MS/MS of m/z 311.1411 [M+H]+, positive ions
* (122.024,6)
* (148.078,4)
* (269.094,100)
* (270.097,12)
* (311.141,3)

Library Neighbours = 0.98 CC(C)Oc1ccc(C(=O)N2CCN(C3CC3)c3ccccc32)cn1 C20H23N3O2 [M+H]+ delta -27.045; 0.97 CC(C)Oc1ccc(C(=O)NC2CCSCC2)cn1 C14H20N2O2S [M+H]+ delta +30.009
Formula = C15H19FN2O4
Neutral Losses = C3H6 (propene) to 269.094
Groups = carboxylic acid, amide, pyridine, pyrrolidine
Smiles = CC(C)Oc1ccc(C(=O)N2CC(F)CC2CC(=O)O)cn1
Instrument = Bruker timsTOF Pro 2
Collision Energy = 20 eV
Ccs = 175.6
